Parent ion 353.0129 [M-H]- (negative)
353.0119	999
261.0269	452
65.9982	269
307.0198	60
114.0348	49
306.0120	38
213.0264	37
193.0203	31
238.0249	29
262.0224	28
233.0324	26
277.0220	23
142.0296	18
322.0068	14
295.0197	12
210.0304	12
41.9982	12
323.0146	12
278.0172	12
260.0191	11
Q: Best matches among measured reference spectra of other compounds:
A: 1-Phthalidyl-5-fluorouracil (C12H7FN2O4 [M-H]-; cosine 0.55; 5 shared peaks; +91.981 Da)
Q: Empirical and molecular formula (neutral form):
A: C13H5F3N4O5
Q: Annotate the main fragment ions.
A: 307.0198 C13H4F3N3O3-, 306.0120 C13H3F3N3O3-, 261.0269 C13H4F3N2O-
Q: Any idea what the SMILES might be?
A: c1([N+](=O)[O-])cccc(-c2[nH]c(=O)c(C#N)c(C(F)(F)F)c2[N+](=O)[O-])c1
Q: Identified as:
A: SynuClean-D
Q: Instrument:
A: Orbitrap ID-X
Q: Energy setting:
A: merged NCE 20/45/60
